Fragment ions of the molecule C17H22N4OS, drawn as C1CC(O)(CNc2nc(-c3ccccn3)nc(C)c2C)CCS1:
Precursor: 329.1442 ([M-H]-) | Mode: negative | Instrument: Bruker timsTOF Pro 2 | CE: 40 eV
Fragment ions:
184.0876	91
198.0908	62
199.0988	999
209.0844	73
212.1201	227
213.1148	321
255.1259	86
267.1250	140
CCS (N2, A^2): 186.4
